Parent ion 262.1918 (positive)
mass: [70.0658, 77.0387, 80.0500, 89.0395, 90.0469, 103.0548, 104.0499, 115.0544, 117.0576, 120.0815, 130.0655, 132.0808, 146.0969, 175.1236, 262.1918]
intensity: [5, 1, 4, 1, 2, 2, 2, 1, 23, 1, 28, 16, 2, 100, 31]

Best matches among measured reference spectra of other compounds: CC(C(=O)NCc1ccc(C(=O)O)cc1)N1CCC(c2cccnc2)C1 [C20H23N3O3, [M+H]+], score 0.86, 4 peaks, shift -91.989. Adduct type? [M+H]+. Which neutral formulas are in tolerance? C15H23N3O (+1.6 ppm), C13H28NO2P (-4.8 ppm), C14H28ClNO (-5.4 ppm); 5 CHNOPSFCl formulas within 10 ppm. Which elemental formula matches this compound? C15H23N3O. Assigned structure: CCCNC(=O)CN1CCC(c2ccncc2)CC1. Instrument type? Bruker timsTOF Pro 2. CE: stepped 20/40/60 eV. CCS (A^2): 172.2.
